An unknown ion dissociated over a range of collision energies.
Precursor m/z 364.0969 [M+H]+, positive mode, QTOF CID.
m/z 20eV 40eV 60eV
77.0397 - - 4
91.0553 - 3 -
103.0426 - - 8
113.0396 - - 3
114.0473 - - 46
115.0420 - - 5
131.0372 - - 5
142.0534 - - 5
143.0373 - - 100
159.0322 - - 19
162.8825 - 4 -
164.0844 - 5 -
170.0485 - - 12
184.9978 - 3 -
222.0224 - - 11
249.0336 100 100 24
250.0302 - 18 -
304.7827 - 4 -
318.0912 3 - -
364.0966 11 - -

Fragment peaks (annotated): 249.0336 C11H9N2O3S+. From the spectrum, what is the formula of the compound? C16H17N3O5S. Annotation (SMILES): CS(=O)(=O)c1ccccc1-n1cc(C(=O)N2CCCC2C(=O)O)cn1.
